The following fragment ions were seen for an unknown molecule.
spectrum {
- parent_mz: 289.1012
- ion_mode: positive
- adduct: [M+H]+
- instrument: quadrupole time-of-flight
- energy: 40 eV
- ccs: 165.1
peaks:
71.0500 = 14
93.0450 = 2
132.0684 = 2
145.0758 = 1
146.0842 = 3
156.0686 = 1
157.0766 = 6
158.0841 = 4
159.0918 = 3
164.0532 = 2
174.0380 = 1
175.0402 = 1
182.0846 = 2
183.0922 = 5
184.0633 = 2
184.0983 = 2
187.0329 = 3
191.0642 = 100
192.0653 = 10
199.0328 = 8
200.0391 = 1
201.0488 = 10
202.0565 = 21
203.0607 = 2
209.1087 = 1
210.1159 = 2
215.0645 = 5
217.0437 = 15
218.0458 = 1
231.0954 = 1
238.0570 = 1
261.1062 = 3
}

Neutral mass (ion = [M+H]+): 289.1012 - 1.0073 = 288.0939 Da.
We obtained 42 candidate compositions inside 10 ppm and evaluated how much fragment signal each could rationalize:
C9H15F3N2O5 +2.1 ppm, 72%
C15H16N2O2S +2.3 ppm, 86%
C8H13FN8OS +7.7 ppm, 83%
No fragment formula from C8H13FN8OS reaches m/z 238.0570, yet C15H16N2O2S explains it as C14H10N2S+.
Record: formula C15H16N2O2S; mass accuracy +2.3 ppm; RDBE 9; chosen by fragment support.
Fragments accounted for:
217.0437 C11H9N2OS+, loss of C4H8O
215.0645 C12H11N2S+, loss of C3H6O2
202.0565 C11H10N2S+, loss of C4H7O2
201.0488 C11H9N2S+, loss of C4H8O2
199.0328 C11H7N2S+, loss of C4H10O2
191.0642 C10H11N2S+, loss of C5H6O2
158.0841 C10H10N2+, loss of C5H7O2S
157.0766 C10H9N2+, loss of C5H8O2S
71.0500 C4H7O+, loss of C11H10N2OS
Fragment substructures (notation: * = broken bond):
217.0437 *C(=O)Nc1cccnc1-c1csc(C)c1
191.0642 *Nc1cccnc1-c1csc(C)c1
71.0500 *C1CCCO1
This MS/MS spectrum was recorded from c1ccc(NC(=O)C2CCCO2)c(-c2csc(C)c2)n1, which has the formula C15H16N2O2S.
